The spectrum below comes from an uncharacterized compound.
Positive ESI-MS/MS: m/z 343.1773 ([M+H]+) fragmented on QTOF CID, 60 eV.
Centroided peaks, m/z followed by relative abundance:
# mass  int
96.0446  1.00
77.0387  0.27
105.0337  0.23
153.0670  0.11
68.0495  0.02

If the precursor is [M+H]+, then M = 343.1773 - 1.0073 = 342.1700 Da.
Mass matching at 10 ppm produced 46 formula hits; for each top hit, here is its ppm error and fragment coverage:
C11H22N10OS +0.4 ppm, 100%
C15H23FN4O4 -0.9 ppm, 100%
C16H27N2O4P -2.4 ppm, 100%
C18H22N4O3 +2.4 ppm, 100%
Candidate C18H22N4O3 preferred (+2.4 ppm, RDBE 10); candidates such as C11H22N10OS achieve the same coverage only with more heteroatom kinds.
Fragment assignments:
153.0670 C7H9N2O2+, loss of C11H14N2O
105.0337 C7H5O+, loss of C11H18N4O2; benzoyl
96.0446 C5H6NO+, loss of C13H17N3O2
77.0387 C6H5+, loss of C12H18N4O3; phenyl
The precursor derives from N-[(1,3-dimethyl-2,4-dioxo-1,2,3,4-tetrahydropyrimidin-5-yl)methyl]-N-(pyrrolidin-3-yl)benzamide (C18H22N4O3), SMILES Cn1cc(CN(C(=O)c2ccccc2)C2CCNC2)c(=O)n(C)c1=O.
